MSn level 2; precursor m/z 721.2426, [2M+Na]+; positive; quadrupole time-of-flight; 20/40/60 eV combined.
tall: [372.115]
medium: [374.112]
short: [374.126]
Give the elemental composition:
C17H20FN3O2S
